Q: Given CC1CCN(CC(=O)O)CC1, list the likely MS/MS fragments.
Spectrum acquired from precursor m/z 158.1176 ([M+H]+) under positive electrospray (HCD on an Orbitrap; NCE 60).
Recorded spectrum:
(42.0337,18) "C2H4N+"
(44.0493,44) "C2H6N+"
(55.0540,22) "C4H7+"
(69.0695,57) "C5H9+"
(70.0648,100) "C4H8N+"
(112.1118,65) "C7H14N+"
